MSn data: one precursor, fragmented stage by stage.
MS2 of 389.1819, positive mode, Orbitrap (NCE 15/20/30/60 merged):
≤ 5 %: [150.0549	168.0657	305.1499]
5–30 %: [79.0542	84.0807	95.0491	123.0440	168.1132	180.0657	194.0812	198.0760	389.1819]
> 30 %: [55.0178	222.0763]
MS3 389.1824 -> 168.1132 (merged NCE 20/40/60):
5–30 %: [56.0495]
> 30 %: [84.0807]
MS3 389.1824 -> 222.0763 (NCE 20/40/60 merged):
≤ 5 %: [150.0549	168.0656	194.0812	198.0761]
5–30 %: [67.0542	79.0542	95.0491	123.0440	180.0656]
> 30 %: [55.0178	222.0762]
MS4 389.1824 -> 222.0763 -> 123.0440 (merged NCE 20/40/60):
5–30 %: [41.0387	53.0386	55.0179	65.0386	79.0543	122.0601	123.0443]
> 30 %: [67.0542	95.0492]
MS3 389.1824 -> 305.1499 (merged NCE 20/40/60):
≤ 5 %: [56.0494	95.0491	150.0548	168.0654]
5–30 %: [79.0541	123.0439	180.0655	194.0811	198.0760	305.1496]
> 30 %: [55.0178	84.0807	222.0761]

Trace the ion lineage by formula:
C19H25N4O5+ -(C11H11NO4)-> C8H14N3O+
C19H25N4O5+ -(C8H13N3O)-> C11H12NO4+ -(C4H5NO2)-> C7H7O2+
C19H25N4O5+ -(C3H4N2O)-> C16H21N2O4+
adduct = [M+H]+
formula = C19H24N4O5
smiles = C12CCC(O1)C1C(=O)N(CCC(=O)N3CCCCC3c3nc(C)no3)C(=O)C21
